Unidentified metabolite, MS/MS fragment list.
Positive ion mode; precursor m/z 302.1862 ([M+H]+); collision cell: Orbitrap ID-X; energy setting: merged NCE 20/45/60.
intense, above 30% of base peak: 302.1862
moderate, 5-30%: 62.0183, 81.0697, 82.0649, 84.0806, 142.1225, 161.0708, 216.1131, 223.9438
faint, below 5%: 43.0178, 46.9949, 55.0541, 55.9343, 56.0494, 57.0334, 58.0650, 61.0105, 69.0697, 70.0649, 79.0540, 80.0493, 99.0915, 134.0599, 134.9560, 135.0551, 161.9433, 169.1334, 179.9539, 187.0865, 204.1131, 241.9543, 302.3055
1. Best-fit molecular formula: C17H23N3O2
2. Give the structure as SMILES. c1ccc2oc(N3CCN(CC4CCCOC4)CC3)nc2c1
